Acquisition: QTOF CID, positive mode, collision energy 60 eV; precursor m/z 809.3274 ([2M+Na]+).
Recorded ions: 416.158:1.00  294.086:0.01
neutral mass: 393.1689
formula: C22H23N3O4
rdbe: 13
smiles: COc1ccccc1COC1CCN(C(=O)c2n[nH]c3ccccc3c2=O)CC1
name: 3-{4-[(2-methoxyphenyl)methoxy]piperidine-1-carbonyl}-1,4-dihydrocinnolin-4-one
